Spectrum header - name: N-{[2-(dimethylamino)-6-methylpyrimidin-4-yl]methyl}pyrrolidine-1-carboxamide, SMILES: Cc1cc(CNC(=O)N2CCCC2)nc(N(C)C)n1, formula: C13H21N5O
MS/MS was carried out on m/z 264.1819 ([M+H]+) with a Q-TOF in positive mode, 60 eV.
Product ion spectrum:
m/z 150.1032;100 = C8H12N3+ / 134.0718;32 = C7H8N3+ / 121.0768;24 = C7H9N2+ / 109.0768;52 = C6H9N2+ / 107.0612;85 = C6H7N2+ / 95.0609;43 = C5H7N2+ / 94.0658;65 / 92.0499;34 = C6H6N+ / 82.0656;34 = C5H8N+ / 80.0505;60 = C5H6N+ / 79.0300;26 = C4H3N2+ / 71.0611;41 = C3H7N2+
CCS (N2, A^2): 161.6
